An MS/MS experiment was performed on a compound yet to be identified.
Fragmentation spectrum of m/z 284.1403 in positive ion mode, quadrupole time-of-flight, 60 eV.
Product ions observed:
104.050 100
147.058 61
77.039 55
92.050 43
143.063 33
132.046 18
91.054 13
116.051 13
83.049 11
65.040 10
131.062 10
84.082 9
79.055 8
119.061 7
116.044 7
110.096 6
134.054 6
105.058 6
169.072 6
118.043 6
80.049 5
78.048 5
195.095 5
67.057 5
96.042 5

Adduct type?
[M+H]+
Neutral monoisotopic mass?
283.1321
Composition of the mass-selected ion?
C16H18N3O2+
Annotate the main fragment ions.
147.058 C8H7N2O+; 104.050 C7H6N+; 77.039 C6H5+
Ion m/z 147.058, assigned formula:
C8H7N2O+
Which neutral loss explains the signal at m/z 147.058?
C8H11NO
Which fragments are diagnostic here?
77.039 = phenyl
Determine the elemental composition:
C16H17N3O2
Degree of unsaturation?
10
Groups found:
amide; benzene ring
Structure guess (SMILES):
C=CCN(CC=C)C(=O)Cn1ncc(=O)c2ccccc21
